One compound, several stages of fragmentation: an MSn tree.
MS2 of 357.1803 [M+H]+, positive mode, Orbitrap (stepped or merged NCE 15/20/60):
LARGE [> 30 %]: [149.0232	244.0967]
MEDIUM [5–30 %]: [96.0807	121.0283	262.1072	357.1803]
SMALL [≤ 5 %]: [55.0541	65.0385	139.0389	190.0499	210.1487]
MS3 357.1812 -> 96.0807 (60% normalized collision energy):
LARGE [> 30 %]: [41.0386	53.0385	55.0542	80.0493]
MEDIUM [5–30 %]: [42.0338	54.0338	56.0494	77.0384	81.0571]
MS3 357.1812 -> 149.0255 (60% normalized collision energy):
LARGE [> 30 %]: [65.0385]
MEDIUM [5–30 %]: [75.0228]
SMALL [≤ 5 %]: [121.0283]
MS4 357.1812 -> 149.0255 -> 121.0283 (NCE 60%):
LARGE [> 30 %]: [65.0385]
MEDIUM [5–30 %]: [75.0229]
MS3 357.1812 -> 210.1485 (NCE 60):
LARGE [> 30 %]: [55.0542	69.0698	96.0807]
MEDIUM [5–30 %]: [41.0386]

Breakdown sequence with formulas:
C20H25N2O4+ -(C14H15NO4)-> C6H10N+
C20H25N2O4+ -(C9H22NO4)-> C11H3N+
formula	C20H24N2O4
class	Benzene and substituted derivatives / Benzoic acids and derivatives
smiles	O=C1CCCCCN1C(=O)c1cccc(C(=O)N2CCCCCC2=O)c1
